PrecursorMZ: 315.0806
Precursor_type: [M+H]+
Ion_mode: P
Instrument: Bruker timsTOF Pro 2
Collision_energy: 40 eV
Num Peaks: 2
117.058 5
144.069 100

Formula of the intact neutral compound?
C16H14N2O3S
Formula, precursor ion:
C16H15N2O3S+
Canonical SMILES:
COc1cccc(S(=O)(=O)Nc2cccc3cccnc23)c1
What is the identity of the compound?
3-methoxy-N-(quinolin-8-yl)benzene-1-sulfonamide
